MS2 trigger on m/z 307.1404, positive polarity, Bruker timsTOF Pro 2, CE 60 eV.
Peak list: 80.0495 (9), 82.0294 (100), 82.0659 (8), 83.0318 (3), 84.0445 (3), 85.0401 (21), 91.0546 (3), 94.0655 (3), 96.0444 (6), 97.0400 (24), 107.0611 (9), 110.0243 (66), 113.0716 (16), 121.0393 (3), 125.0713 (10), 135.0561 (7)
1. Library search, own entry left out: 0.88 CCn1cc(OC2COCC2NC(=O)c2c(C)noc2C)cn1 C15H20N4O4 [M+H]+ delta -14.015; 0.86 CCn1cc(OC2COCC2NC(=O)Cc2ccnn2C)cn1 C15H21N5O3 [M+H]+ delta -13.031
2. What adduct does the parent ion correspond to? [M+H]+
3. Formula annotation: C14H18N4O4
4. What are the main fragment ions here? 110.0243 C5H4NO2+, 97.0400 C4H5N2O+, 82.0294 C4H4NO+
5. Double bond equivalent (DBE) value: 8
6. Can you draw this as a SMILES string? CCn1cc(OC2COCC2NC(=O)c2ocnc2C)cn1
